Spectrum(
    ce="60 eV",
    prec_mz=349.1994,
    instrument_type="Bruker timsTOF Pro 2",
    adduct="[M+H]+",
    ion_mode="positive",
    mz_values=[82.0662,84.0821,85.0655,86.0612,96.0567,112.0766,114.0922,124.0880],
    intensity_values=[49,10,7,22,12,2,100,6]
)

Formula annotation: C16H24N6O3. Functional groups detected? amide; methoxy; tertiary amine; pyrrolidine. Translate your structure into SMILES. CCn1nc(C)c(CNC(=O)c2coc(CN3CCC(OC)C3)n2)n1.
